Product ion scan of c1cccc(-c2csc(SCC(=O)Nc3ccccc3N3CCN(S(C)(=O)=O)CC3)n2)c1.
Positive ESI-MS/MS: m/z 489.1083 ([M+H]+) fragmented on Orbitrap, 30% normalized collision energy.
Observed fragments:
+++, 30-100%: 234.005 [C11H8NOS2+] 296.107. ++, 5-30%: 206.009 [C10H8NS2+] 256.112 [C11H18N3O2S+] 489.109 [C22H25N4O3S3+].
